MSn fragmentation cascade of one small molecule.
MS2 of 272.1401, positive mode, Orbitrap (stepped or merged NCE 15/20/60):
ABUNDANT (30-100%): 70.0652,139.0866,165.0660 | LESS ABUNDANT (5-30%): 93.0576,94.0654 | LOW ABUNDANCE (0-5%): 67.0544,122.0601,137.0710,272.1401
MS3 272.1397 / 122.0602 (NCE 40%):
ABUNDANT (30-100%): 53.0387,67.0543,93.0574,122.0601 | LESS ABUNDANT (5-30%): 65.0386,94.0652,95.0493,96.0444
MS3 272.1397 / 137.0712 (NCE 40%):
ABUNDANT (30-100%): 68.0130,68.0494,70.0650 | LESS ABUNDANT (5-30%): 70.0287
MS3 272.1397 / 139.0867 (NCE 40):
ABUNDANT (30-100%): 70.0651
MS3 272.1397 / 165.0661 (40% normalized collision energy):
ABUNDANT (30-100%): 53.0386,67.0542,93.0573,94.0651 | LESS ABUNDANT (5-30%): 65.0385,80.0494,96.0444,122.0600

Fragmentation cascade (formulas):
C15H18N3O2+, minus C8H10N2O gives C7H8NO+
C15H18N3O2+, minus C8H9NO gives C7H9N2O+
C15H18N3O2+, minus C8H7NO gives C7H11N2O+
C15H18N3O2+, minus C7H9N gives C8H9N2O2+
- Which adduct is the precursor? [M+H]+
- What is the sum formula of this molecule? C15H17N3O2
- Annotation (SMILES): Cc1ccc(NC(=O)N2CCCC2c2ccon2)cc1
